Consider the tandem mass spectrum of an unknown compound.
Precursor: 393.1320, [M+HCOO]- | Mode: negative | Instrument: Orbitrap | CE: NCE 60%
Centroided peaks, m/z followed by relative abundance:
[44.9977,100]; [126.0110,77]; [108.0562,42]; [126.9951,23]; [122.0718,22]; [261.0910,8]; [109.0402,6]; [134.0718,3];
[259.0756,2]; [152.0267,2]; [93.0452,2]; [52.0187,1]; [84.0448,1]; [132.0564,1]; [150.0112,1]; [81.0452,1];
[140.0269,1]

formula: C17H21ClN4O2
smiles: Cc1ccc(NCCNC(=O)C(C)(C)Oc2ccc(Cl)cc2)nn1
